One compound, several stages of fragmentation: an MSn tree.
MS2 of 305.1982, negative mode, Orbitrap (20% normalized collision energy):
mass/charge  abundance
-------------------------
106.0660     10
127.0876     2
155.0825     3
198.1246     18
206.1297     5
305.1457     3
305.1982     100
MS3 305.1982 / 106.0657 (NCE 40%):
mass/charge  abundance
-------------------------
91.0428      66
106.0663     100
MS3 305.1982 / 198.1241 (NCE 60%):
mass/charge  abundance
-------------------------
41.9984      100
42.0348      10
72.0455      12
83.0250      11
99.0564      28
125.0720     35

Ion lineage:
C16H25N4O2-, minus C9H17N3O2 gives C7H8N-
C16H25N4O2-, minus C7H9N gives C9H16N3O2-
Which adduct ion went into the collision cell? [M-H]-
So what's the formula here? C16H26N4O2
Candidate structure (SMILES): CC(C)C(N)C(=O)NCC(=O)NCCN(C)c1ccccc1
